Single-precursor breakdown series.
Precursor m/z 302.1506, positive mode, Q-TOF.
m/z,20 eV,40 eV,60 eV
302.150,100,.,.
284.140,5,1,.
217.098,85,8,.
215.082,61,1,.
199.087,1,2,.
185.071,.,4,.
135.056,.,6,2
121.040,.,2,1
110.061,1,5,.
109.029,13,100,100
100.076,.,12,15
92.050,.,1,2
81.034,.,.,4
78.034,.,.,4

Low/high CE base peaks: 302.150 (C16H20N3O3+) / 109.029 (C6H5O2+).
ADDUCT: [M+H]+
FRAGMENTS: 217.098 C12H13N2O2+, 215.082 C12H11N2O2+, 109.029 C6H5O2+, 100.076 C5H10NO+
FORMULA: C16H19N3O3
SMILES: Cc1ccoc1C(=O)Nc1ccc(CN2CCOCC2)cn1
